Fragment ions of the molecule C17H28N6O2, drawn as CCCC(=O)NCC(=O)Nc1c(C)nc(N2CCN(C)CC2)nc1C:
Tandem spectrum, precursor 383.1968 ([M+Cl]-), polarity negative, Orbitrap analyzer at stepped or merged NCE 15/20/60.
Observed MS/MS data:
mz:347.2194 int:100 "C17H27N6O2-"
mz:277.1770 int:41 "C13H21N6O-"
mz:220.1557 int:40 "C11H18N5-"
mz:383.1961 int:33
mz:259.1664 int:9 "C13H19N6-"
mz:126.0553 int:3
